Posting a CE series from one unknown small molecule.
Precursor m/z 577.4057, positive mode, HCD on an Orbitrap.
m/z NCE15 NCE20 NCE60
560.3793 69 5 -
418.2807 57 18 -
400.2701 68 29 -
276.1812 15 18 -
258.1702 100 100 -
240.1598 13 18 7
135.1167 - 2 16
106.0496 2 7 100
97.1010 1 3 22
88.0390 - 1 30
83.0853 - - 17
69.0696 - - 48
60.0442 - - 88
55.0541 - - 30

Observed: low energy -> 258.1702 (C13H24NO4+) base peak; high energy -> 106.0496 (C3H8NO3+) base peak.
Question: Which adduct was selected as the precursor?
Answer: [M+NH4]+
Question: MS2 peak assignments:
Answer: 560.3793 C29H54NO9+; 418.2807 C21H40NO7+; 400.2701 C21H38NO6+; 276.1812 C13H26NO5+; 258.1702 C13H24NO4+; 240.1598 C13H22NO3+; 135.1167 C10H15+; 106.0496 C3H8NO3+
Question: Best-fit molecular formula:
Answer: C29H53NO9
Question: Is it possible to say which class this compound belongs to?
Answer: Amino acids, peptides, and analogues
Question: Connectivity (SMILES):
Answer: CC(C)CCCCC(CC(=O)NC(CO)C(=O)O)OC(=O)CC(CCC(C)C)OC(=O)CC(O)CCC(C)C
Question: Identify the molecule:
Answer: 3-hydroxy-2-[3-[3-(3-hydroxy-6-methylheptanoyl)oxy-6-methylheptanoyl]oxy-8-methylnonanoyl]amino]propanoic acid
